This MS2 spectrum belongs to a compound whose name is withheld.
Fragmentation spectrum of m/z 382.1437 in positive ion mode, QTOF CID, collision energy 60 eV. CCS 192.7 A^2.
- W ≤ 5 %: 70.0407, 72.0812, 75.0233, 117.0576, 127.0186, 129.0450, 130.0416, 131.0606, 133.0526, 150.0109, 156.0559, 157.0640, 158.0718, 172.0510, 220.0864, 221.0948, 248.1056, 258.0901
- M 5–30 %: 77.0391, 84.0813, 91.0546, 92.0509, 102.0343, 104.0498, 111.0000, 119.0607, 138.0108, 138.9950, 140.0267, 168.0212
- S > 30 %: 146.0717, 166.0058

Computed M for [M+H]+: 382.1437 - 1.0073 = 381.1364
Mass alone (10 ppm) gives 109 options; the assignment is C20H20ClN5O, error +2.1 ppm, RDBE 13.
Can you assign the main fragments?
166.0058 C8H5ClNO+, loss of C12H16N4
146.0717 C8H8N3+, loss of C12H13ClN2O
138.0108 C7H5ClN+, loss of C13H16N4O
111.0000 C6H4Cl+, loss of C14H17N5O
77.0391 C6H5+, loss of C14H16ClN5O; phenyl
Portions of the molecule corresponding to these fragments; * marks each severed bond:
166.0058 *CNc1ccc(Cl)cc1C(*)=O
146.0717 *c1ncnn1-c1ccccc1
138.0108 *CNc1ccc(Cl)cc1*
111.0000 *c1ccc(Cl)cc1*
The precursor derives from 4-chloro-N-[(1-phenyl-1H-1,2,4-triazol-5-yl)methyl]-2-(pyrrolidine-1-carbonyl)aniline (C20H20ClN5O), SMILES O=C(c1cc(Cl)ccc1NCc1ncnn1-c1ccccc1)N1CCCC1.
